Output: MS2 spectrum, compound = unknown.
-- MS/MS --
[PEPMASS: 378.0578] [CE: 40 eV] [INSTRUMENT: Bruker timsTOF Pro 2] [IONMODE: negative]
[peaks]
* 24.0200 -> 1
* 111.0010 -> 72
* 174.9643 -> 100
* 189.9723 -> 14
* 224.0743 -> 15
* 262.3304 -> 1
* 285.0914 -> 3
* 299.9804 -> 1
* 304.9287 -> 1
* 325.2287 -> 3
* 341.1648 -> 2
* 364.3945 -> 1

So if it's [M-H]-, the molecule itself is 378.0578 + 1.0073 = 379.0651 Da.
150 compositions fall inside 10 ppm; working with C18H18ClNO4S (+1.5 ppm; RDBE 10).
Taking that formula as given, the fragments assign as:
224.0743 C11H14NO2S-, loss of C7H3ClO2
189.9723 C6H5ClNO2S-, loss of C12H12O2
174.9643 C6H4ClO2S-, loss of C12H13NO2
111.0010 C6H4Cl-, loss of C12H13NO4S
Fragmentation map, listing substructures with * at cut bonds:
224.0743 *C1(c2ccccc2)CCN(S(*)(=O)=O)CC1
189.9723 *N(*)S(=O)(=O)c1cccc(Cl)c1
174.9643 *S(=O)(=O)c1cccc(Cl)c1
111.0010 *c1cccc(Cl)c1
ID: O=C(O)C1(c2ccccc2)CCN(S(=O)(=O)c2cccc(Cl)c2)CC1  FORMULA: C18H18ClNO4S
